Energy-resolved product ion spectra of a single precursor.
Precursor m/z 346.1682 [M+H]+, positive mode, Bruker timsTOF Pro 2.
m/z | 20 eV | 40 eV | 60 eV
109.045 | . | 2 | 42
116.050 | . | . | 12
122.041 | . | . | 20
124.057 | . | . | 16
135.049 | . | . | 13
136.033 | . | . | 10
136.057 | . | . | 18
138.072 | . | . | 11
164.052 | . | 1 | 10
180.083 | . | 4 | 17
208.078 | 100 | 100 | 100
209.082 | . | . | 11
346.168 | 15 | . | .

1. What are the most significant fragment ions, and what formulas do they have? 208.078 C11H11FNO2+, 180.083 C10H11FNO+, 164.052 C9H7FNO+, 138.072 C8H9FN+, 136.057 C8H7FN+, 135.049 C8H6FN+, 124.057 C7H7FN+, 122.041 C7H5FN+
2. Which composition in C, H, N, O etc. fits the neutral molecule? C17H20FN5O2
3. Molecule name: N-[(3-cyclopropyl-1H-1,2,4-triazol-5-yl)methyl]-3-fluoro-4-(morpholin-4-yl)benzamide
4. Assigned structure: O=C(NCc1nc(C2CC2)n[nH]1)c1ccc(N2CCOCC2)c(F)c1
